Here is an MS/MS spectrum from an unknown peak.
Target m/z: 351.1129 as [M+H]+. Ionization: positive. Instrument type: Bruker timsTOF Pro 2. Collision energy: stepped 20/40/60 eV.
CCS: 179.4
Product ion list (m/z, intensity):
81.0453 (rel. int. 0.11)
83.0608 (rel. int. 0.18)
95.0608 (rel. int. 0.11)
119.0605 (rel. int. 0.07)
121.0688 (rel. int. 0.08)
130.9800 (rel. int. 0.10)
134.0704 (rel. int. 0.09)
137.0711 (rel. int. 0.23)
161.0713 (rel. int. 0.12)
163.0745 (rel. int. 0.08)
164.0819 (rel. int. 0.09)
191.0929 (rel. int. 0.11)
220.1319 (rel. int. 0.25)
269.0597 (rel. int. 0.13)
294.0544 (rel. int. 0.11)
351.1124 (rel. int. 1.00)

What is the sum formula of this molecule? C15H18N4O4S. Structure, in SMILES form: Cn1nccc1C1C(NS(=O)(=O)c2ccco2)CC(=O)N1C1CC1.
